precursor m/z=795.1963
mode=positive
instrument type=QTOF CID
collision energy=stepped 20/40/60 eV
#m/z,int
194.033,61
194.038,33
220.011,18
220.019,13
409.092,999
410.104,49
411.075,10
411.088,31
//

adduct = [2M+Na]+
formula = C16H17F3N4O2S
fragments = 194.038 C8H8N3OS+
smiles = O=C(NCCc1ccc(C(F)(F)F)cc1)Nc1nnc(C2CCCO2)s1
